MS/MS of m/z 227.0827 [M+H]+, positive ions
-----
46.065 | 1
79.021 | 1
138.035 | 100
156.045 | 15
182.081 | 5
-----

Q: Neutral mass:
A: 226.0754
Q: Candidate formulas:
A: C10H11FN2O3 (+0.2 ppm), C7H16Cl2N4 (+1.0 ppm), C11H15O3P (-2.0 ppm), C6H10N8S (+2.3 ppm), C12H15ClO2 (-2.8 ppm); 8 CHNOPSFCl formulas within 5 ppm
Q: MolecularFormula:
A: C10H11FN2O3
Q: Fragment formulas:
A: 156.045 C7H7FNO2+; 138.035 C7H5FNO+
Q: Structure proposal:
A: CCNC(=O)Nc1cccc(F)c1C(=O)O
Q: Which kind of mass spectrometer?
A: Orbitrap ID-X
Q: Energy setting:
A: NCE 20%
